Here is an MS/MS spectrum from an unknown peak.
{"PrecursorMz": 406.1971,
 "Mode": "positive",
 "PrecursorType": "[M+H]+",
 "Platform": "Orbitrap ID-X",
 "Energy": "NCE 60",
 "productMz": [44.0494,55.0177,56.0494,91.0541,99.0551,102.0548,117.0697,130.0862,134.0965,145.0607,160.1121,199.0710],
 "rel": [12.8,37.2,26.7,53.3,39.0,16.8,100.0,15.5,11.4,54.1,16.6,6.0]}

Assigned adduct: [M+H]+. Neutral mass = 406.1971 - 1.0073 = 405.1898 Da.
Q: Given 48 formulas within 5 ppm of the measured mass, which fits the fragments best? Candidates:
C20H27N3O6 -0.4 ppm, 100%
C15H28ClN7O4 +1.7 ppm, 100%
C13H27N9O4S -2.1 ppm, 100%
Candidate C20H27N3O6 preferred (-0.4 ppm, RDBE 9); candidates such as C15H28ClN7O4 achieve the same coverage only with more heteroatom kinds.
Explaining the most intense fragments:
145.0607 C5H9N2O3+, loss of C15H19NO3
117.0697 C9H9+, loss of C11H19N3O6
99.0551 C4H7N2O+, loss of C16H21NO5
91.0541 C7H7+, loss of C13H21N3O6; benzyl/tropylium
55.0177 C3H3O+, loss of C17H25N3O5
Matched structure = imidapril, C20H27N3O6, c1ccccc1CCC(NC(C)C(=O)N1C(=O)N(C)CC1C(=O)O)C(=O)OCC
Stereochemistry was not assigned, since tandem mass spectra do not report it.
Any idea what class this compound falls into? Amino acids, peptides, and analogues
